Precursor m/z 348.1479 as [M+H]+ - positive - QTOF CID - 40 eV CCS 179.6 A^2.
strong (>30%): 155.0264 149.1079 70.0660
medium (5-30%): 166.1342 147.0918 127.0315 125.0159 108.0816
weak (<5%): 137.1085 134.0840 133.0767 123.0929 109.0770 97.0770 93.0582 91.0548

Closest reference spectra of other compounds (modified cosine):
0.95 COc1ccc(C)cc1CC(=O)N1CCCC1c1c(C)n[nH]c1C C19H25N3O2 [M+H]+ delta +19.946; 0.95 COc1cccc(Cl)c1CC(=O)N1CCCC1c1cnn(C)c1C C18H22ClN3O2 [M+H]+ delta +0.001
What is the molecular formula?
C18H22ClN3O2
Which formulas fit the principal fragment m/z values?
155.0264 C8H8ClO+, 149.1079 C9H13N2+, 127.0315 C7H8Cl+, 125.0159 C7H6Cl+, 70.0660 C4H8N+
The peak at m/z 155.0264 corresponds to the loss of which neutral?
C10H15N3O
2D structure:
COc1cccc(Cl)c1CC(=O)N1CCCC1c1cn(C)nc1C
